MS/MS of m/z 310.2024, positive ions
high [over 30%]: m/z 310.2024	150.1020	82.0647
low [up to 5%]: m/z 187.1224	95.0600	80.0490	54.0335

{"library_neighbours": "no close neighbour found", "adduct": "[M+H]+", "neutral_mass": "309.1953", "candidate_formulas": "C18H23N5 (-0.7 ppm), C10H27N7O2S (+1.4 ppm), C15H32FNS2 (-2.9 ppm), C15H29F2NOS (+4.3 ppm), C15H24FN5O (-4.4 ppm); 7 CHNOPSFCl formulas within 5 ppm", "formula": "C18H23N5", "precursor_ion": "C18H24N5+", "smiles": "CC(C)c1nc2ccccc2n1C1CN(CCn2cccn2)C1", "instrument": "Orbitrap ID-X", "collision_energy": "NCE 20%"}
